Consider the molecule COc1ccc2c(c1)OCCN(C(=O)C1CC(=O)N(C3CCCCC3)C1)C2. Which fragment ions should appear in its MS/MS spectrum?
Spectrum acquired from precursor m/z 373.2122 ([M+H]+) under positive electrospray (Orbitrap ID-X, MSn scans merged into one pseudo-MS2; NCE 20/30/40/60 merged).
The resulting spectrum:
# high
237.160 [C13H21N2O2+], 137.060 [C8H9O2+], 126.055 [C6H8NO2+], 112.112 [C7H14N+], 83.085 [C6H11+], 55.054 [C4H7+]
# mid
262.107 [C14H16NO4+], 155.081 [C7H11N2O2+]
